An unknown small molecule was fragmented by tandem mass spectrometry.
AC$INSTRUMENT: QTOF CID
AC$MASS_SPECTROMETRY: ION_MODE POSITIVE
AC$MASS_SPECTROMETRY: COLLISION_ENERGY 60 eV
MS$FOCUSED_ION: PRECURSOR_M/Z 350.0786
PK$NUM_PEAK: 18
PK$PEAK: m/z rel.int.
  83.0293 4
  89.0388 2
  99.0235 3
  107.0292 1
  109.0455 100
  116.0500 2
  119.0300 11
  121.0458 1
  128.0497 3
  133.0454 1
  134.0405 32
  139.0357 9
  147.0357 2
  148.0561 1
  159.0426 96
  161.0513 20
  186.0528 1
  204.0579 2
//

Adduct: [M+H]+
Neutral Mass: 349.0708
Formula: C13H14F3N3O3S
Groups: phenol; benzene ring; trifluoromethyl
Smiles: CCCn1c(O)nnc1S(=O)(=O)Cc1ccccc1C(F)(F)F
Name: 4-propyl-5-{[2-(trifluoromethyl)phenyl]methanesulfonyl}-4H-1,2,4-triazol-3-ol
